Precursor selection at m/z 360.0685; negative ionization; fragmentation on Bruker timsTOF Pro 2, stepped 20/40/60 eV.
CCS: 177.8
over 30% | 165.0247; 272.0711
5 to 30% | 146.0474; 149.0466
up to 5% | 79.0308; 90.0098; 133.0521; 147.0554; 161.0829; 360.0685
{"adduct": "[M-H]-", "neutral_mass": "361.0764", "formula": "C16H16ClN5OS", "groups": "amide; thioether; benzene ring; pyrazole; pyrimidine; aryl chloride", "smiles": "c1nn(C)c2ncnc(SC(C)C(=O)NCc3ccc(Cl)cc3)c12"}
